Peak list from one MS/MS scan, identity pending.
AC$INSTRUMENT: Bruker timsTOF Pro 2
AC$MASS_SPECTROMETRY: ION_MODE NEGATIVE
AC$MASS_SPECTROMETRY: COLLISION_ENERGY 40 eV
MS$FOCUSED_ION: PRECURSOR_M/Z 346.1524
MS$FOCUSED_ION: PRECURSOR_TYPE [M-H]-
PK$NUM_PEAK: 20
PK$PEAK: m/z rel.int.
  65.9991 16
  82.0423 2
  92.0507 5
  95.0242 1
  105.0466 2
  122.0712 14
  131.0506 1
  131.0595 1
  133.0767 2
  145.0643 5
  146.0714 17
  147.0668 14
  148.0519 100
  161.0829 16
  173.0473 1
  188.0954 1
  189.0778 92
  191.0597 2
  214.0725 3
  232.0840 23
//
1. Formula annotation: C16H21N5O4
2. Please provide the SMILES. CCCOC(=O)CCNC(=O)c1cc(=O)n(-c2nc(C)cc(C)n2)[nH]1
3. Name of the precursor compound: propyl 3-{[1-(4,6-dimethylpyrimidin-2-yl)-5-oxo-2,5-dihydro-1H-pyrazol-3-yl]formamido}propanoate
